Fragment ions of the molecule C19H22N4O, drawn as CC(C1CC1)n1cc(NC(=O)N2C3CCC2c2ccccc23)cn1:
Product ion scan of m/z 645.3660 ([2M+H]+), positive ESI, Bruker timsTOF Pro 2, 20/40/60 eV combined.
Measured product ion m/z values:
**over 30%** 127.062; 255.125; 323.187
**5 to 30%** 110.036; 129.072; 178.098
